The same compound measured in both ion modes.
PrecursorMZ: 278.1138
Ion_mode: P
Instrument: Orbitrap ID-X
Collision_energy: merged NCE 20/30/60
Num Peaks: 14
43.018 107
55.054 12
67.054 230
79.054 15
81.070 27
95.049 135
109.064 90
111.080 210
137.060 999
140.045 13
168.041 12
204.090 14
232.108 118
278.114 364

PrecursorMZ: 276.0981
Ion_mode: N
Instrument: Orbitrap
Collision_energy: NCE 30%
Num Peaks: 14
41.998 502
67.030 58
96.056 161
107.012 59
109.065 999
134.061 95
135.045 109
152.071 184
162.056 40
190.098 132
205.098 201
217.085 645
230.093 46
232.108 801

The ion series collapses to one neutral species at 277.1065 from 278.1138 as [M+H]+, 277.1054 from 276.0981 as [M-H]-.
- What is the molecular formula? C13H15N3O4
- Key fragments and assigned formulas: from the [M+H]+ precursor, 232.108 C12H14N3O2+, 137.060 C8H9O2+, 111.080 C7H11O+, 95.049 C6H7O+, 67.054 C5H7+
- Elucidated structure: Cc1oc(C)c(C(=O)Nc2cnn(CC(=O)O)c2)c1C
